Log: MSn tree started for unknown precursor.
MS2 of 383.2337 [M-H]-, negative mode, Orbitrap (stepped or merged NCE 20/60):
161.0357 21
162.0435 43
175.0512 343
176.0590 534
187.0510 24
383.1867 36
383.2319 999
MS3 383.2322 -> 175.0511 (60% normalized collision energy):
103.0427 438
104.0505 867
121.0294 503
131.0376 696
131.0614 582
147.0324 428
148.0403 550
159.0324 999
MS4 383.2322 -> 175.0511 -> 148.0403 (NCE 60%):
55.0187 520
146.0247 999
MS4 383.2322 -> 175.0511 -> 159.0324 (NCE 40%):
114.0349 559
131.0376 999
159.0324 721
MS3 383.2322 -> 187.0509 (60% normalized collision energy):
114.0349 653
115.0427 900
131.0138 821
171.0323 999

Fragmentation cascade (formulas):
C23H31N2O3- -(C14H24O)-> C9H7N2O2- -(CHN)-> C8H6NO2-
C23H31N2O3- -(C14H24O)-> C9H7N2O2- -(H2N)-> C9H5NO2-
C23H31N2O3- -(C13H24O)-> C10H7N2O2-
{"formula": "C23H32N2O3", "class": "Isoindoles", "smiles": "CC1CCC2C(C)(C)C(O)CCC2(C)C12Cc1c(O)cc3c(c1O2)C(N)=NC3"}
